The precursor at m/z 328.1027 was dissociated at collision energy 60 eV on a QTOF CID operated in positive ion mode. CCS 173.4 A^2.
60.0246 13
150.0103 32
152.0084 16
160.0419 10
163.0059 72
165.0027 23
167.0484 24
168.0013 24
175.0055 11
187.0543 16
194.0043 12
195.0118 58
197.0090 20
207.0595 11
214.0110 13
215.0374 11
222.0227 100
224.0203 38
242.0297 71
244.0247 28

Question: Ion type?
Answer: [M+H]+
Question: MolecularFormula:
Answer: C15H16ClF2N3O
Question: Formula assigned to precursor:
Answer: C15H17ClF2N3O+
Question: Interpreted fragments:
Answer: 242.0297 C10H7ClF2N3+; 222.0227 C10H6ClFN3+; 195.0118 C9H5ClFN2+; 194.0043 C9H4ClFN2+; 163.0059 C8H4ClN2+
Question: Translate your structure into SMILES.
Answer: COCC1(C)CN(c2nc(C(F)F)nc3ccc(Cl)cc23)C1
